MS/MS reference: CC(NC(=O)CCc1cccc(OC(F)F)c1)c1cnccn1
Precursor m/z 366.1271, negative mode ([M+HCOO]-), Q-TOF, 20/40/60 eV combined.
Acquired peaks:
abundant, over 30%: m/z 320.1211 [C16H16F2N3O2-]
less abundant, 5 to 30%: m/z 300.1148 [C16H15FN3O2-] 270.1238 [C15H16N3O2-]
low abundance, up to 5%: m/z 305.0975 147.0449 [C9H7O2-] 119.0495 [C8H7O-]
